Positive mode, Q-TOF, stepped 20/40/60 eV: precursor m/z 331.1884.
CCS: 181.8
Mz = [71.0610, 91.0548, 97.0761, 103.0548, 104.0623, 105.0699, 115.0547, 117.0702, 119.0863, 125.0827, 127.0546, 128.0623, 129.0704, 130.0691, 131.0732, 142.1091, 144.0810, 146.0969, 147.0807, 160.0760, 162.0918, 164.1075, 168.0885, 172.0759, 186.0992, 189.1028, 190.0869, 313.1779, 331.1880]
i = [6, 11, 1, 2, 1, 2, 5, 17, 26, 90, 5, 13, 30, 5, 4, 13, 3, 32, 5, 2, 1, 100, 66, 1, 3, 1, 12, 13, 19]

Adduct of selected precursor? [M+H]+
What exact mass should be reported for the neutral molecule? 330.1804
What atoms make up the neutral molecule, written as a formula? C16H22N6O2
Give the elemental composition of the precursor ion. C16H23N6O2+
Peak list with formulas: 168.0885 C6H10N5O+, 164.1075 C10H14NO+, 125.0827 C5H9N4+
Output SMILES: CN(C)c1nnc(CNC(=O)N2CCc3ccccc3C2CO)[nH]1
